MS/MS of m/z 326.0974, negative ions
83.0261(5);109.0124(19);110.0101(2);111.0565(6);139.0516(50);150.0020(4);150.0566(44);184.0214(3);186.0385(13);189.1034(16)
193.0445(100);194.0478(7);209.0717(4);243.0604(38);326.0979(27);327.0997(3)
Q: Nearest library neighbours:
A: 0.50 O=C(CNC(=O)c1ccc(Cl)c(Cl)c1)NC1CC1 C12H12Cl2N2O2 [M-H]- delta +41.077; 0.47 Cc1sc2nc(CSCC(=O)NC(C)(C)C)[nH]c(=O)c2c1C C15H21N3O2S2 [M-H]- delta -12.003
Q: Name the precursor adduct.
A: [M-H]-
Q: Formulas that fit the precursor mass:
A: C17H14F5N (+0.1 ppm), C10H17N9S2 (-0.5 ppm), C11H16F3N3O5 (+1.4 ppm), C17H17N3O2S (+1.6 ppm), C14H18FN3O3S (-1.9 ppm); 56 CHNOPSFCl formulas within 10 ppm
Q: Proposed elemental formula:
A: C17H17N3O2S
Q: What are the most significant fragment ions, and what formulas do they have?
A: 243.0604 C13H11N2OS-; 186.0385 C11H8NS-; 139.0516 C6H7N2O2-; 111.0565 C5H7N2O-; 109.0124 C6H5S-
Q: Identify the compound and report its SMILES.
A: c1ccccc1Sc1ncccc1C(=O)NCC(=O)NCC=C
Q: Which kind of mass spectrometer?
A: Bruker timsTOF Pro 2
Q: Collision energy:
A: 20 eV
Q: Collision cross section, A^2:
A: 181.2
